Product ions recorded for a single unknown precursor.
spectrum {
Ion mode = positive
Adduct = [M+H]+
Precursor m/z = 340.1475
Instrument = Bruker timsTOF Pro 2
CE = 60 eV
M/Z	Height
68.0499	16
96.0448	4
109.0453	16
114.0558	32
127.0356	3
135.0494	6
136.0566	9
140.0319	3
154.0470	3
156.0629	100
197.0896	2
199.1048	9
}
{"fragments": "156.0629 C8H8F2N+; 114.0558 C5H8NO2+; 68.0499 C4H6N+", "diagnostic_ions": "109.0453 = fluorobenzyl", "formula": "C16H19F2N3O3", "name": "(2S,5R)-5-[4-(2,5-difluorophenyl)piperazine-1-carbonyl]pyrrolidine-2-carboxylic acid", "smiles": "O=C(O)C1CCC(C(=O)N2CCN(c3cc(F)ccc3F)CC2)N1"}
